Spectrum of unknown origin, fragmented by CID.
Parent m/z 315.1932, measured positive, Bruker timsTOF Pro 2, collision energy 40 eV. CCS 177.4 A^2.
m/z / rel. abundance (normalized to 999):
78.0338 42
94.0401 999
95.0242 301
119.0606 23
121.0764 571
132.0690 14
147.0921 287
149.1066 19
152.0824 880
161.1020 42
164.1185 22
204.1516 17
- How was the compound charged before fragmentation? [M+H]+
- State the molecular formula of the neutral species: C16H22N6O
- Give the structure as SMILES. CC(CN1CCN(c2ccccn2)CC1)NC(=O)c1cc[nH]n1
